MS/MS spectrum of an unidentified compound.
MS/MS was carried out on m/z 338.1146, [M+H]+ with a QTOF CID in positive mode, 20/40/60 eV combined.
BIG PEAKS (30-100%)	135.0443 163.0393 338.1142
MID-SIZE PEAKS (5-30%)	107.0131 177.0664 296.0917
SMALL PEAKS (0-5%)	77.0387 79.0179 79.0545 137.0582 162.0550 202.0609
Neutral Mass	337.1063
Precursor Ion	C18H16N3O4+
Fragments	163.0393 C9H7O3+; 135.0443 C8H7O2+; 107.0131 C6H3O2+; 79.0545 C6H7+; 77.0387 C6H5+
Diagnostic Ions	77.0387 = phenyl
Formula	C18H15N3O4
Rdbe	13
Groups	amide; benzene ring
Smiles	Cc1cc(-c2nnco2)ccc1NC(=O)c1ccc2c(c1)OCCO2
